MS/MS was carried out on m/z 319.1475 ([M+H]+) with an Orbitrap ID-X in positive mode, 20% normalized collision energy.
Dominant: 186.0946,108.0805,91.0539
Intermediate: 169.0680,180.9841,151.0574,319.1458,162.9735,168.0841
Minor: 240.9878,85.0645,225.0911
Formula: C17H22N2O2S
Smiles: O=C(NCCC(CCO)c1cccs1)NCc1ccccc1
